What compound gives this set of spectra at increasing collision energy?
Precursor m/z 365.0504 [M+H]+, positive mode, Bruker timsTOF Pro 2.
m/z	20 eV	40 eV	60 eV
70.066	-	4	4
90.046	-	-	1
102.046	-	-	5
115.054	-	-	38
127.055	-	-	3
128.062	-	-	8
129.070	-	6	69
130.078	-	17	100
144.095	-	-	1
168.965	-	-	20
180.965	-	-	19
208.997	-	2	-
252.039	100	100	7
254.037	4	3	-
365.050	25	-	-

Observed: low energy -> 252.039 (C12H15BrN+) base peak; high energy -> 130.078 (C10H10+) base peak.
FORMULA: C16H17BrN2O3
SMILES: O=C(O)c1coc(CN2CCC(c3ccccc3Br)CC2)n1
NAME: 2-{[4-(2-bromophenyl)piperidin-1-yl]methyl}-1,3-oxazole-4-carboxylic acid
